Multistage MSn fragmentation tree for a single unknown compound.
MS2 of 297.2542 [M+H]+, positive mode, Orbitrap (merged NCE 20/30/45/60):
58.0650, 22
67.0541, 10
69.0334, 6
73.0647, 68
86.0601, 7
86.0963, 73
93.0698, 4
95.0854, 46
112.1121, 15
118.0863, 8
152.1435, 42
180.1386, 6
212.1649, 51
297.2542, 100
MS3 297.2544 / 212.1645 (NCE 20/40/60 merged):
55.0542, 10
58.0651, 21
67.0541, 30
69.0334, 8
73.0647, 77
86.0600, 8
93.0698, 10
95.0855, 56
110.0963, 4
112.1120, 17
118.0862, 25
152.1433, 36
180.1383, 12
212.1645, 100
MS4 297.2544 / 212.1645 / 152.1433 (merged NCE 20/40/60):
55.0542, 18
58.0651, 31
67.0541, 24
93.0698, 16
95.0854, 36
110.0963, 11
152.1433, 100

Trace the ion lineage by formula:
C17H33N2O2+, minus C5H11N gives C12H22NO2+, minus C2H4O2 gives C10H18N+
Molecular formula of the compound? C17H32N2O2
SMILES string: COC(C)(C)C(=O)NCC1(N2CCCCC2)CCCCC1
What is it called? 2-methoxy-2-methyl-N-{[1-(piperidin-1-yl)cyclohexyl]methyl}propanamide
